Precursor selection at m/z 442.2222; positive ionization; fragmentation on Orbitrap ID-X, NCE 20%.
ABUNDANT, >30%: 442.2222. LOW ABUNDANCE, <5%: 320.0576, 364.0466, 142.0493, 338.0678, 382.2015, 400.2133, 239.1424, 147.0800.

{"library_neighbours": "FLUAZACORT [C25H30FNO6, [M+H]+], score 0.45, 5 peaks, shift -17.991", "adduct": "[M+H]+", "candidate_formulas": "C17H32F5NO6 (-0.1 ppm), C25H31NO6 (-0.5 ppm), C20H31F4NO5 (+2.5 ppm), C14H33ClN9O3P (+3.8 ppm); 51 CHNOPSFCl formulas within 5 ppm", "formula": "C25H31NO6"}
